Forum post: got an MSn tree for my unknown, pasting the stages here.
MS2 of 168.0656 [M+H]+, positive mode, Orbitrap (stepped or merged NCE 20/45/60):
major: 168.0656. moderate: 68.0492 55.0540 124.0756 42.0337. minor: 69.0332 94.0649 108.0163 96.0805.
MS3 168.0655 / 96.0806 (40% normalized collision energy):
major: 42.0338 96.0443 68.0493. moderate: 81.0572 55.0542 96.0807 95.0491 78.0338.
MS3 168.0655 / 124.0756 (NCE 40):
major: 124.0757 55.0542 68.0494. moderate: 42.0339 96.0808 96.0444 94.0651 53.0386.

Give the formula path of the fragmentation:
C8H10NO3+, minus C2O3 gives C6H10N+
C8H10NO3+, minus CO2 gives C7H10NO+
{"formula": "C8H9NO3", "smiles": "Cc1nc(C2CC2)oc1C(=O)O"}
